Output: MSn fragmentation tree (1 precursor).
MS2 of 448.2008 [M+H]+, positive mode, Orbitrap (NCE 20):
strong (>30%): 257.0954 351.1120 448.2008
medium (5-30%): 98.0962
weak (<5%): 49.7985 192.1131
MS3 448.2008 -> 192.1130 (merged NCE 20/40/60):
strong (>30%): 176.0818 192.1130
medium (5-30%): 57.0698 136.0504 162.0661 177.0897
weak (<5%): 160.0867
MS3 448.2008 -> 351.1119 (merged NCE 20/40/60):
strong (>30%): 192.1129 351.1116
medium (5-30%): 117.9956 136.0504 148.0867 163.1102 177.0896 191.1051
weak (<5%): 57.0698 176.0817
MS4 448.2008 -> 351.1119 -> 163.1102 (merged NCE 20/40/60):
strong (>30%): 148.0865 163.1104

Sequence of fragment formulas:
C21H30N5O4S+ -(C11H16N2O3S)-> C10H14N3O+
Which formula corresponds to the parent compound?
C21H29N5O4S
Annotated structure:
C1CN(S(=O)(=O)c2c(C)noc2C)CCC1COc1ccc2nc(C(C)(C)C)cn2n1
